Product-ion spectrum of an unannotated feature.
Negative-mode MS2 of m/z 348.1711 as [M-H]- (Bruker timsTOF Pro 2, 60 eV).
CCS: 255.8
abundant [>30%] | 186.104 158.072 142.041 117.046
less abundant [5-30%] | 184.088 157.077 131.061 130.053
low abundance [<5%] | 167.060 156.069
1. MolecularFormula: C21H23N3O2
2. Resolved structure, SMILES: COc1ccccc1CCC(=O)N1CCCC1c1nc2ccccc2[nH]1
3. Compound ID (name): 1-[2-(1H-1,3-benzodiazol-2-yl)pyrrolidin-1-yl]-3-(2-methoxyphenyl)propan-1-one
